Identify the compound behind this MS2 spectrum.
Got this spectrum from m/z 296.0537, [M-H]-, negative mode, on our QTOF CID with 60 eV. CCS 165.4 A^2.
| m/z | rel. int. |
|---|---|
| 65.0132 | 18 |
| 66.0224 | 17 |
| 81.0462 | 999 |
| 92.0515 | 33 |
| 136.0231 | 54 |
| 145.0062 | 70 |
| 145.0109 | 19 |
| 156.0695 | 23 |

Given [M-H]-, one obtains M = 296.0537 + 1.0073 = 297.0610 Da.
formula_candidates=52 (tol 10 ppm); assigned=C12H15N3O2S2; error=+1.4 ppm; rdbe=7
Fragment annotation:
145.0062 C4H5N2O2S-, loss of C8H9NS
136.0231 C7H6NS-, loss of C5H8N2O2S
92.0515 C6H6N-, loss of C6H8N2O2S2
81.0462 C4H5N2-, loss of C8H9NO2S2
Proposed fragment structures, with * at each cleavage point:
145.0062 *S(=O)(=O)c1cnn(C)c1
136.0231 *Nc1ccccc1CS*
92.0515 *Nc1ccccc1*
81.0462 *c1cnn(C)c1
Thus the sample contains 1-methyl-N-{2-[(methylsulfanyl)methyl]phenyl}-1H-pyrazole-4-sulfonamide (C12H15N3O2S2), drawn as CSCc1ccccc1NS(=O)(=O)c1cnn(C)c1.
